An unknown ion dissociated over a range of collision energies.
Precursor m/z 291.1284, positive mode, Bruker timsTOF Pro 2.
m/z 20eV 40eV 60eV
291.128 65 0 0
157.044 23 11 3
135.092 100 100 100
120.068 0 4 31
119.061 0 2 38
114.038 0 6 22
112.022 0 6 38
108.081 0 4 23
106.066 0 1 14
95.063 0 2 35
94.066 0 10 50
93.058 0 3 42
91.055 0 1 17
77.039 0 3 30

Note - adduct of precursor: [M+H]+. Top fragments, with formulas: 157.044 C6H9N2OS+; 135.092 C8H11N2+; 120.068 C7H8N2+; 119.061 C7H7N2+; 114.038 C5H8NS+; 112.022 C5H6NS+; 108.081 C7H10N+; 106.066 C7H8N+. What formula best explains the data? C14H18N4OS. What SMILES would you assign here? C1CCC(NC(=O)c2sc(C)nc2C)c2cnn(C)c21.
